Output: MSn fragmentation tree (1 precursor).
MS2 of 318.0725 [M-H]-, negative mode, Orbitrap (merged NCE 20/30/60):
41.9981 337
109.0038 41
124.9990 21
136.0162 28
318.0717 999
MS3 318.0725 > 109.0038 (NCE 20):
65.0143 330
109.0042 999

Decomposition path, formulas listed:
C14H12N3O6- -(C10H11NO4)-> C4HN2O2-
Q: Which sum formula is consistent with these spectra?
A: C14H13N3O6
Q: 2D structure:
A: c1(OC)cc(C=Cc2[nH]c(=O)[nH]c(=O)c2[N+](=O)[O-])ccc1OC
Q: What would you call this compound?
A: S.pombe lumazine synthase-IN-1
